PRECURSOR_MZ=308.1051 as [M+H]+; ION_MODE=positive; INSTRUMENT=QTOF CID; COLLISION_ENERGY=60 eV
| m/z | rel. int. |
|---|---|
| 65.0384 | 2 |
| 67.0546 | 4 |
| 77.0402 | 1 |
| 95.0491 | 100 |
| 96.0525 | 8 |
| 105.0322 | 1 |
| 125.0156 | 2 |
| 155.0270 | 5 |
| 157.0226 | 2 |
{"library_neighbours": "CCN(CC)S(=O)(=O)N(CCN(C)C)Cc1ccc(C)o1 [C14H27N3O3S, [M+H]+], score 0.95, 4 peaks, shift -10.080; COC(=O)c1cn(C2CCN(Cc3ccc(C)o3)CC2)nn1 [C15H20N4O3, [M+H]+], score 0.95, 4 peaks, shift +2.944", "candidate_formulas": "C16H18ClNO3 (+1.0 ppm), C17H13N3O3 (+6.9 ppm), C12H22NO4PS (-9.4 ppm); 48 CHNOPSFCl formulas within 10 ppm", "formula": "C16H18ClNO3", "fragments": "155.0270 C8H8ClO+; 95.0491 C6H7O+; 67.0546 C5H7+", "rdbe": "8", "smiles": "COc1cc(CC(=O)N(C)Cc2ccc(C)o2)ccc1Cl"}
